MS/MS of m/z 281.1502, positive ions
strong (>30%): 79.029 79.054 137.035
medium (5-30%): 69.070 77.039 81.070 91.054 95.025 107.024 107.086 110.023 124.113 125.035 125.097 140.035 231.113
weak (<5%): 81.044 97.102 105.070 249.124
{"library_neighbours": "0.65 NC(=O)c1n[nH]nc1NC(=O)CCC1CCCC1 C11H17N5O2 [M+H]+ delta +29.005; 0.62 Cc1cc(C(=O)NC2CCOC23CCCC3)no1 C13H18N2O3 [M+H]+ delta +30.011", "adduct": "[M+H]+", "candidate_formulas": "C14H20N2O4 (+2.2 ppm), C13H25ClO4 (-4.3 ppm), C15H21FN2S (+7.1 ppm); 19 CHNOPSFCl formulas within 10 ppm", "formula": "C14H20N2O4", "groups": "amide, alcohol, methoxy, pyrrolidine", "smiles": "C1CCCC12C(O)CCN2C(=O)c1conc1COC", "instrument": "Bruker timsTOF Pro 2", "collision_energy": "40 eV", "ccs": "161.1"}
